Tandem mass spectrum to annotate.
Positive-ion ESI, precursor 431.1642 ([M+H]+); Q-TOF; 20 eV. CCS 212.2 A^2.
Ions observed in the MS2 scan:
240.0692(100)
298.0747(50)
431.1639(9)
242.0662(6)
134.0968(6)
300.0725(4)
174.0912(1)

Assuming [M+H]+, what neutral mass results? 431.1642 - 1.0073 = 430.1569 Da.
Taking C22H26N2O5S from the 200 candidates at 10 ppm (+1.6 ppm error, RDBE 11).
Interpreting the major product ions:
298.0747 C13H16NO5S+, loss of C9H11N
240.0692 C11H14NO3S+, loss of C11H13NO2
134.0968 C9H12N+, loss of C13H15NO5S
Pieces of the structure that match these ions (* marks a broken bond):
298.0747 *C(=O)COC(=O)c1ccc(S(=O)(=O)N(CC)CC)cc1
240.0692 *C(=O)c1ccc(S(=O)(=O)N(CC)CC)cc1
134.0968 *N1CCCc2ccccc21
ID: CCN(CC)S(=O)(=O)c1ccc(C(=O)OCC(=O)N2CCCc3ccccc32)cc1  FORMULA: C22H26N2O5S
